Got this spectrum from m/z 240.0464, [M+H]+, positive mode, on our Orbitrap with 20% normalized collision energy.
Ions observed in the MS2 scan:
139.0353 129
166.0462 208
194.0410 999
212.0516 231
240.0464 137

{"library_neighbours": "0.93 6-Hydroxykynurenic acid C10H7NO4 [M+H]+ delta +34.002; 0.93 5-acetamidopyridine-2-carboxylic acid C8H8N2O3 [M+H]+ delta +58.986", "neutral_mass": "239.0394", "formula": "C11H7F2NO3", "neutral_losses": "CO (carbon monoxide) to 212.0516; CH2O2 (formic acid (or H2O + CO)) to 194.0410", "smiles": "O=C(O)Cc1coc(-c2ccc(F)c(F)c2)n1"}
